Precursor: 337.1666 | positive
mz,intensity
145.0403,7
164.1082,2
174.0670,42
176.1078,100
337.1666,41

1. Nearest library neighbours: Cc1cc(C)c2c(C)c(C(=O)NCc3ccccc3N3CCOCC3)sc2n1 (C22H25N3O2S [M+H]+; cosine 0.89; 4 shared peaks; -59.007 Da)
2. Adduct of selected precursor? [M+H]+
3. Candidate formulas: C16H29FO2S2 (+0.1 ppm), C19H20N4O2 (+2.1 ppm), C14H20F4N4O (+5.9 ppm), C15H26ClFN2O3 (-6.8 ppm), C16H21F5N2 (-9.4 ppm); 44 CHNOPSFCl formulas within 10 ppm
4. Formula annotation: C19H20N4O2
5. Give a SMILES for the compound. O=C(NCc1ccccc1N1CCOCC1)c1cn2ccccc2n1
6. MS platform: Bruker timsTOF Pro 2
7. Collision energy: 20 eV
8. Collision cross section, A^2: 179.8
